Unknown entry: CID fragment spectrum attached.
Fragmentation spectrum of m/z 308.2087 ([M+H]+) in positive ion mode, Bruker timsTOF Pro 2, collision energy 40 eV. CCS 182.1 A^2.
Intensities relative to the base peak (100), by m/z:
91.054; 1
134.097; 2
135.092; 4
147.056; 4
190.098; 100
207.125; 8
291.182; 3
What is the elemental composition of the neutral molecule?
C15H25N5O2
Which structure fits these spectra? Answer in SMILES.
CCC(C)NC(=O)CN1CCCC(c2cc(C(N)=O)[nH]n2)C1
Structure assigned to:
3-(1-{[(butan-2-yl)carbamoyl]methyl}piperidin-3-yl)-1H-pyrazole-5-carboxamide
